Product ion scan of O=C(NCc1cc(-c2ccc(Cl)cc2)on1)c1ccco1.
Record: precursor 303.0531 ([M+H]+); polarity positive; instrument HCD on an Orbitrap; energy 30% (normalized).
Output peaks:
High: 95.0127
Mid: 124.0393 164.0262 210.0319
Low: 138.9946
